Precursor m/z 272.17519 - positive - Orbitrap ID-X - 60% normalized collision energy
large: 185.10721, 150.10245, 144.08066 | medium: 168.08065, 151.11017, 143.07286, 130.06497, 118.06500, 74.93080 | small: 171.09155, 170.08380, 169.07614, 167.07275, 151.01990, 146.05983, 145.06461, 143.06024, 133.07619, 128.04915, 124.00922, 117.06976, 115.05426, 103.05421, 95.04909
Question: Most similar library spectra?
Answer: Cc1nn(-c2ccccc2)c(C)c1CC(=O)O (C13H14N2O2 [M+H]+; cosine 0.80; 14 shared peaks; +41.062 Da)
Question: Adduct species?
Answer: [M+H]+
Question: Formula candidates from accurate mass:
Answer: C16H21N3O (-2.0 ppm), C11H21F4N3 (+2.8 ppm), C8H23ClFN7 (-3.1 ppm), C9H18FN9 (+3.7 ppm)
Question: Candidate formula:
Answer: C16H21N3O
Question: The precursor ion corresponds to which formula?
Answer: C16H22N3O+
Question: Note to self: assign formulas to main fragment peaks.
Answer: 185.10721 C12H13N2+, 170.08380 C11H10N2+, 168.08065 C12H10N+, 151.11017 C8H13N3+, 150.10245 C8H12N3+
Question: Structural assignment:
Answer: CC(C)NC(=O)Cc1c(C)nn(-c2ccccc2)c1C
